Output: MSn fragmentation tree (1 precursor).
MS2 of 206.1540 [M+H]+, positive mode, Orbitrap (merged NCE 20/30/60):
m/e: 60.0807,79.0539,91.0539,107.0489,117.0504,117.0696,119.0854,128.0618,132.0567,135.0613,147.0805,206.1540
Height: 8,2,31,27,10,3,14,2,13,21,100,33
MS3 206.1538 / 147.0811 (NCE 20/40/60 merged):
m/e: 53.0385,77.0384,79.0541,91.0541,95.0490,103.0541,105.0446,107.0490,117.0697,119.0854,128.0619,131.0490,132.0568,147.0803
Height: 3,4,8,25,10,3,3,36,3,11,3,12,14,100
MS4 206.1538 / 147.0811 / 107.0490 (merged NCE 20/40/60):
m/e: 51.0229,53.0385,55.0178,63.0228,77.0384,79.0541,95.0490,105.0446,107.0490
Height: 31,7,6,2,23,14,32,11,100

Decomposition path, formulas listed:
C13H20NO+, minus C3H9N gives C10H11O+, minus C3H4 gives C7H7O+
1. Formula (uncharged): C13H19NO
2. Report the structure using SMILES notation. CCCNC1CCc2c(O)cccc2C1
